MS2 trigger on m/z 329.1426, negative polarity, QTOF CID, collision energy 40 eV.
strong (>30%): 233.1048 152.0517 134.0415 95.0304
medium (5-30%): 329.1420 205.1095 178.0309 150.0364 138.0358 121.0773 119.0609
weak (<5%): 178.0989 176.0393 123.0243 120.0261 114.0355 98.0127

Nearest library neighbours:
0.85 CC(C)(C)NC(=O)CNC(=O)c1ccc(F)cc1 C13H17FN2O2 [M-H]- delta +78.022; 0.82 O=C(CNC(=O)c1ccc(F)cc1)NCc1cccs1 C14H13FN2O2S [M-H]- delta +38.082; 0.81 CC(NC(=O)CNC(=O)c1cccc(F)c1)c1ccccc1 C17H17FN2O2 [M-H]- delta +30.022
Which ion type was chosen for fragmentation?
[M-H]-
Possible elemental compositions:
C12H22F4N4S (-0.8 ppm), C17H19FN4O2 (+2.0 ppm), C14H29ClFO3P (-8.5 ppm); 50 CHNOPSFCl formulas within 10 ppm
Which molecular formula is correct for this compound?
C17H19FN4O2
Annotate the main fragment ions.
233.1048 C11H13N4O2-, 134.0415 C8H5FN-, 95.0304 C6H4F-
Structure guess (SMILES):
O=C(CNC(=O)c1ccc(F)cc1)NCc1cc2n(n1)CCCC2
